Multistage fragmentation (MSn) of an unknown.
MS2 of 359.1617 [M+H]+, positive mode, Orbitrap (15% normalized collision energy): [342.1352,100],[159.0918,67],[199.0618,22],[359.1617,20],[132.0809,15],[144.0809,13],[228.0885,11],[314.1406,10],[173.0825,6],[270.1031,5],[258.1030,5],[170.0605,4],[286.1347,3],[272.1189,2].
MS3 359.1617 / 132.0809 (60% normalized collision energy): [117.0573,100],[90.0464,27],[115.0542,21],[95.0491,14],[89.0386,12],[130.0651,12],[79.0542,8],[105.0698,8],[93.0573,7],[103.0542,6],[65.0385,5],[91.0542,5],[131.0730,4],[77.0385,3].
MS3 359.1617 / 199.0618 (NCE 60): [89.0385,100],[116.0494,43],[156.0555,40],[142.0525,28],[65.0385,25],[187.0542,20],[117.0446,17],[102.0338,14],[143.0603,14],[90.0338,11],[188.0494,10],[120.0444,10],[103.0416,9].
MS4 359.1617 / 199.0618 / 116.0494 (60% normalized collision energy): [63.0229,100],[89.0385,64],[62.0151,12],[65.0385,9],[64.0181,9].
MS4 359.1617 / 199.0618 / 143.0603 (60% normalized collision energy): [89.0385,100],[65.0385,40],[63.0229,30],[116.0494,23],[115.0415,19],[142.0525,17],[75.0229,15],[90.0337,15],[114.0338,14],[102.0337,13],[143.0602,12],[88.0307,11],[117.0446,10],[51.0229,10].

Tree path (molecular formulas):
C20H19N6O+, minus C11H9N5O gives C9H10N+
C20H19N6O+, minus C10H12N2 gives C10H7N4O+, minus C2HN3O gives C8H6N+
C20H19N6O+, minus C10H12N2 gives C10H7N4O+, minus CN2O gives C9H7N2+
Identify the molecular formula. C20H18N6O. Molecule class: Organoheterocyclic compounds > Indoles and derivatives > Tryptamines and derivatives. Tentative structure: NC(Cc1c[nH]c2ccccc12)C(=O)NN=Cc1ccc2nccnc2c1. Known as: Rhosin.
